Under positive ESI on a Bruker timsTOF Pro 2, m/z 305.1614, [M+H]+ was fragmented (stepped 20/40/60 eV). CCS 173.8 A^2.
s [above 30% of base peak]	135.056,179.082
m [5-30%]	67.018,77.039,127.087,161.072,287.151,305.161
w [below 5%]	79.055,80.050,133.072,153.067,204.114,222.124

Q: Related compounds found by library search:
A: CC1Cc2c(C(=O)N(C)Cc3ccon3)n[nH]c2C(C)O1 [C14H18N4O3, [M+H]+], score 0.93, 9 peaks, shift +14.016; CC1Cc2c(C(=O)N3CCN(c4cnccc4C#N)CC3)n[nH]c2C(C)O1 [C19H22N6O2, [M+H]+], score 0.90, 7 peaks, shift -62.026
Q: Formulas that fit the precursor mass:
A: C10H23F3N4OS (-1.1 ppm), C15H20N4O3 (+1.9 ppm), C13H22F2N4S (+2.6 ppm), C10H20F4N4O2 (+6.2 ppm), C13H17FN8 (-6.2 ppm); 21 CHNOPSFCl formulas within 10 ppm
Q: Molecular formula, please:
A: C15H20N4O3
Q: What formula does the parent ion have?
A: C15H21N4O3+
Q: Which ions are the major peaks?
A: 287.151 C15H19N4O2+, 179.082 C9H11N2O2+, 161.072 C9H9N2O+, 135.056 C7H7N2O+, 127.087 C6H11N2O+
Q: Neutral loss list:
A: H2O (water) to 287.151
Q: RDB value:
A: 8
Q: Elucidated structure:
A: Cc1cc(CN(C)C(=O)c2n[nH]c3c2CC(C)OC3C)no1
